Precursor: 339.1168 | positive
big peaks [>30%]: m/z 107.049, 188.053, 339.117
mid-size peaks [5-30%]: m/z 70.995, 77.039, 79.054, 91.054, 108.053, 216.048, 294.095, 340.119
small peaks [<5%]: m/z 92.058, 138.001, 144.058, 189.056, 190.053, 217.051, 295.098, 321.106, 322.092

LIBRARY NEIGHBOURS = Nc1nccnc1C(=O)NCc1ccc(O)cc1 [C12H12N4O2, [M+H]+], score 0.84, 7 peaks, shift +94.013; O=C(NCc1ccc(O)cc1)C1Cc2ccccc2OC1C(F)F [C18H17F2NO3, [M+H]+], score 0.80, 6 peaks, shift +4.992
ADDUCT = [M+H]+
FORMULA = C19H18N2O2S
SMILES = Oc1cccc(CNC(=O)Cc2csc(Cc3ccccc3)n2)c1
NAME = 2-(2-benzyl-1,3-thiazol-4-yl)-N-[(3-hydroxyphenyl)methyl]acetamide
INSTRUMENT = Bruker timsTOF Pro 2
COLLISION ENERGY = 20/40/60 eV combined
CCS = 186.1
